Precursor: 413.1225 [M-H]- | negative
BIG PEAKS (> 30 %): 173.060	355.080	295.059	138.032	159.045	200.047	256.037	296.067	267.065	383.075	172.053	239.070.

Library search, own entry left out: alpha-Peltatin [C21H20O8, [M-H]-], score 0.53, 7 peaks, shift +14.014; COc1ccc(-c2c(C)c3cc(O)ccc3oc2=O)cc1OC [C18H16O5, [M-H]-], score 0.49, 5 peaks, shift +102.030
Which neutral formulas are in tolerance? C14H25F2N4O4PS (-1.1 ppm), C18H26F4O2S2 (-3.0 ppm), C22H22O8 (-4.1 ppm); 105 CHNOPSFCl formulas within 5 ppm
Suggest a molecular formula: C22H22O8
Classification: Lignans, neolignans and related compounds > Lignan lactones
Identify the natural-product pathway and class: Shikimates and Phenylpropanoids; Lignans; Arylnaphthalene and aryltetralin lignans
Proposed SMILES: COc1cc(C2c3cc4c(c(O)c3CC3COC(=O)C32)OCO4)cc(OC)c1OC
Name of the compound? beta-Peltatin
MS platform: Orbitrap ID-X
Collision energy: NCE 60
